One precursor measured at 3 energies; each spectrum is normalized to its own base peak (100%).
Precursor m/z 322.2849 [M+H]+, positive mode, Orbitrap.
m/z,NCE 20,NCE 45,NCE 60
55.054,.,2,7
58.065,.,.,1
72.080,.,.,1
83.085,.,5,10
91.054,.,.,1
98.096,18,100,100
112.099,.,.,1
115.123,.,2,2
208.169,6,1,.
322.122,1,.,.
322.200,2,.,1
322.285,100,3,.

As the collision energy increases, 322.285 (C19H36N3O+) gives way to 98.096 (C6H12N+) as the dominant ion.
Note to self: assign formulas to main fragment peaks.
98.096 C6H12N+, 83.085 C6H11+
Anyone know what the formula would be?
C19H35N3O
Structure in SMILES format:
CC1CN(C)CCN1CC1CCN(C(=O)CC2CCCC2)CC1
